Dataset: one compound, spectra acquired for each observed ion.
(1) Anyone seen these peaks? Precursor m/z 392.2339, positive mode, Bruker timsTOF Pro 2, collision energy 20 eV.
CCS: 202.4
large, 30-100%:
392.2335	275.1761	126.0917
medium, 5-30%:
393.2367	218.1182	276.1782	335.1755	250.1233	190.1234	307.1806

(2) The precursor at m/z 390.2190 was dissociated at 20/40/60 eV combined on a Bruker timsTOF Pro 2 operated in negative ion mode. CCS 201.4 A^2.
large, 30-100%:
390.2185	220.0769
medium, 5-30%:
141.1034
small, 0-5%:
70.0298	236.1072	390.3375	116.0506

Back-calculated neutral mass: 391.2266 from 392.2339 as [M+H]+, 391.2263 from 390.2190 as [M-H]-.
Molecular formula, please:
C24H29N3O2
Top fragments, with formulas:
from the [M-H]- precursor, 220.0769 C15H10NO-; 141.1034 C7H13N2O-; 70.0298 C3H4NO-
Any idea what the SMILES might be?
CCC1NCCC1C(=O)NCC(c1ccc(OC)cc1)c1c[nH]c2ccccc12
